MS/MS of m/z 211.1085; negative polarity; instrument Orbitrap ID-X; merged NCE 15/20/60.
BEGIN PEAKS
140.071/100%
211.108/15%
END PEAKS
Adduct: [M-H]-
Formula: C10H16N2O3
Fragments: 140.071 C7H10NO2-
Rdbe: 4
Smiles: CCNC(=O)N1C2CCC(C2)C1C(=O)O
